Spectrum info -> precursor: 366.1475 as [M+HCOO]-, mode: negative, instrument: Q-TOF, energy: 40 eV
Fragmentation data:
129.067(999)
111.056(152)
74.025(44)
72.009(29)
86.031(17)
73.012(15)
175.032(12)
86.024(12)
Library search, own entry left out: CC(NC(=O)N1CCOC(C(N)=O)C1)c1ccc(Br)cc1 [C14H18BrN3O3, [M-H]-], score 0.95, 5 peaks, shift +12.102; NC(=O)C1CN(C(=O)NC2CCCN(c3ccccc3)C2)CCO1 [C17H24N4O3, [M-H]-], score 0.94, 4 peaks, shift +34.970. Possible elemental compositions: C16H20FN3O3 (+1.3 ppm), C13H21F2N3O4 (-2.2 ppm), C16H23N3O2S (-5.6 ppm); 33 CHNOPSFCl formulas within 10 ppm. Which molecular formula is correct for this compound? C16H20FN3O3. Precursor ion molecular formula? C17H21FN3O5-. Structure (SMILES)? NC(=O)C1CN(C(=O)NC2CC(c3cccc(F)c3)C2)CCO1.
